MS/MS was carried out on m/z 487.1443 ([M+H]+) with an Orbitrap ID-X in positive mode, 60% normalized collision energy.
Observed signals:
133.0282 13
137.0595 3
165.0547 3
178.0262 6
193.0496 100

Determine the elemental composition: C21H26O13
Which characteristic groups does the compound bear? alcohol; methoxy; glycoside; benzene ring
Structure, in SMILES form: COc1cc2ccc(=O)oc2cc1OC1OC(COC2OCC(O)C(O)C2O)C(O)C(O)C1O
Chemical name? Fabiatrin
Q: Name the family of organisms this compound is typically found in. Asteraceae
